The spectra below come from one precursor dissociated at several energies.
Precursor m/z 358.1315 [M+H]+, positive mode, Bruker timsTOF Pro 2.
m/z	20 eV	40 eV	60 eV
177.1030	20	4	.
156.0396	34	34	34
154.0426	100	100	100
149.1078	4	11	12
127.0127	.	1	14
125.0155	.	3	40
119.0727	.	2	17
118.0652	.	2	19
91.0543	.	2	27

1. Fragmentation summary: 177.1030 C10H13N2O+; 154.0426 C8H9ClN+; 149.1078 C9H13N2+; 125.0155 C7H6Cl+; 119.0727 C8H9N+; 118.0652 C8H8N+; 91.0543 C7H7+
2. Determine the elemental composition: C19H20ClN3O2
3. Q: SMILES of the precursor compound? Cc1cc(Cl)ccc1NCC(=O)N1c2ccccc2NC(=O)C1(C)C
